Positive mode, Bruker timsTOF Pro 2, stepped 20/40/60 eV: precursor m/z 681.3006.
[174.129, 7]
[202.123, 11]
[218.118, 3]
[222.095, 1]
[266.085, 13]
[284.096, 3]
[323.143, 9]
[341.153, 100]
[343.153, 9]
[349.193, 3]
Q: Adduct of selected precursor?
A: [2M+H]+
Q: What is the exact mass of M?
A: 340.1457
Q: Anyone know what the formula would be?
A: C16H24N2O4S
Q: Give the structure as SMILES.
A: O=C(c1ccc(S(=O)(=O)NCC(C)O)cc1)N1CCCCCC1
